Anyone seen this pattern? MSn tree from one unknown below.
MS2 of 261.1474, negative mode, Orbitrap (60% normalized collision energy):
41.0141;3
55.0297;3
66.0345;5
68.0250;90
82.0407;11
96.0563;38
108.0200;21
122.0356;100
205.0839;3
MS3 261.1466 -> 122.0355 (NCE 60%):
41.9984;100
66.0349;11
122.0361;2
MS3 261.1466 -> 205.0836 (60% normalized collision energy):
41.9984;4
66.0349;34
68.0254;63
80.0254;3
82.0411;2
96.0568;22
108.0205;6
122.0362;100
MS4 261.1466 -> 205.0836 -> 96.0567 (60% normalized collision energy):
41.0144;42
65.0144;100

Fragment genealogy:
C12H17N6O- -(C7H13N3)-> C5H4N3O-
C12H17N6O- -(C4H8)-> C8H9N6O- -(C4H3N3O)-> C4H6N3-
Which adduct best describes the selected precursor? [M-H]-
Which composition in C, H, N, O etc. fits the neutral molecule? C12H18N6O
Deduced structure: Cc1cc(NC(=O)Cn2cncn2)n(C(C)(C)C)n1
